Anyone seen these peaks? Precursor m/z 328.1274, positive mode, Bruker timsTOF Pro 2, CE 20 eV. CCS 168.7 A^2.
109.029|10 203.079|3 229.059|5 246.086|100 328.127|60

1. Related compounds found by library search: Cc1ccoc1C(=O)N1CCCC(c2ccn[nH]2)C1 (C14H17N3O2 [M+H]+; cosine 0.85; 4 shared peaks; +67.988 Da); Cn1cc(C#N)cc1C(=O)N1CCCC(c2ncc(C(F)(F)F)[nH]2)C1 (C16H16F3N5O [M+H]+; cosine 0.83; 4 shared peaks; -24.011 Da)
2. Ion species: [M+H]+
3. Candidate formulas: C17H20ClF2NO (-0.1 ppm), C15H16F3N3O2 (+2.0 ppm), C18H15F2N3O (+5.5 ppm), C11H23FN3O3PS (+5.9 ppm), C9H19ClFN7O3 (-6.3 ppm); 51 CHNOPSFCl formulas within 10 ppm
4. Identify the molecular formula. C15H16F3N3O2
5. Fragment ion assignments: 246.086 C10H11F3N3O+, 229.059 C10H8F3N2O+, 109.029 C6H5O2+
6. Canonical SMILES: Cc1ccoc1C(=O)N1CCCC(c2cc(C(F)(F)F)[nH]n2)C1
